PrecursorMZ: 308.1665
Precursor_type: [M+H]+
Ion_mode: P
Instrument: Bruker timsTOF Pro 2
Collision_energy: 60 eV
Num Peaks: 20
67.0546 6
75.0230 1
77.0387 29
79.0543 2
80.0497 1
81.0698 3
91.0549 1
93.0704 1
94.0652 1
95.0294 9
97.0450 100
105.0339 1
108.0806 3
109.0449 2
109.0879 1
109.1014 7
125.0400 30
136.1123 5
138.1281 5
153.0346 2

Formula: C17H22FNO3
Smiles: C(C(=O)O)(c1ccc(F)cc1)N1CCC2(O)CCCCC2C1
